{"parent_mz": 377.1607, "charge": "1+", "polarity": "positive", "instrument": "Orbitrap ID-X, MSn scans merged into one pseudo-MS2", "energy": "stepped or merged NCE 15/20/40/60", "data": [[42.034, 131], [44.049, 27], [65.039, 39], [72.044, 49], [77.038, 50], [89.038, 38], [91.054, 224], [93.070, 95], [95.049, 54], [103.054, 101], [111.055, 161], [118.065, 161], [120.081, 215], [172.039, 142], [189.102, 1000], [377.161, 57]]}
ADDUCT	[M+H-H2O]+
FRAGMENTS	189.102 C11H13N2O+; 120.081 C8H10N+; 118.065 C8H8N+; 111.055 C5H7N2O+; 91.054 C7H7+
DIAGNOSTIC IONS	77.038 = phenyl
FORMULA	C21H22N4O4
RDBE	13
GROUPS	amide, alcohol, benzene ring, piperidine, pyrazole
SMILES	c1c2c(nn1C)C(O)CC1(CCN(C(=O)c3ccc(-c4cnco4)cc3)CC1)O2
